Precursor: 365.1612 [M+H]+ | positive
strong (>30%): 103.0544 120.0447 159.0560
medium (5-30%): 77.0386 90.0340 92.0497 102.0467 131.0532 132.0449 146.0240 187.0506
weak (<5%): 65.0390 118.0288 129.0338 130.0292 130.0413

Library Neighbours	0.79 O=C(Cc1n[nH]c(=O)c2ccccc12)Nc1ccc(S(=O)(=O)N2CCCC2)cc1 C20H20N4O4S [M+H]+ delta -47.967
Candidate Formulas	C20H20N4O3 (+1.1 ppm), C13H26ClN6O2P (-1.1 ppm), C14H25ClN4O5 (+7.1 ppm), C18H19F3N4O (+7.8 ppm); 83 CHNOPSFCl formulas within 10 ppm
Formula	C20H20N4O3
Fragments	187.0506 C10H7N2O2+, 159.0560 C9H7N2O+, 146.0240 C8H4NO2+, 132.0449 C8H6NO+, 120.0447 C7H6NO+, 92.0497 C6H6N+, 90.0340 C6H4N+, 77.0386 C6H5+
Smiles	[nH]1nc(CC(=O)Nc2ccccc2C(=O)NCCC)c2ccccc2c1=O
Name	2-[2-(4-oxo-3,4-dihydrophthalazin-1-yl)acetamido]-N-propylbenzamide
Instrument	Bruker timsTOF Pro 2
Collision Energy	60 eV
Ccs	193.2
